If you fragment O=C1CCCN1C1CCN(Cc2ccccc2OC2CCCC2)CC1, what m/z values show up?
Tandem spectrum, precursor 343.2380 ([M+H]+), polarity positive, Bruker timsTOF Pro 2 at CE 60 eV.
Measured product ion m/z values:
over 30% at m/z 107.0495, 77.0390.
5 to 30% at m/z 79.0546.
Collision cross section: 183.5
